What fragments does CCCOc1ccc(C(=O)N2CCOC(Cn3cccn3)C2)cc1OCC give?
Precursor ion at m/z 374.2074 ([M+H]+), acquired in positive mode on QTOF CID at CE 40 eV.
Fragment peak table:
big peaks: m/z 137.0244 165.0557
mid-size peaks: m/z 207.1020
small peaks: m/z 109.0293
